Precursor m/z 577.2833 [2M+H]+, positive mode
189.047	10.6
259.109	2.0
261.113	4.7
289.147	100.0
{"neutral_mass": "288.1386", "formula": "C15H17FN4O", "instrument": "Bruker timsTOF Pro 2", "collision_energy": "40 eV", "ccs": "246.6"}
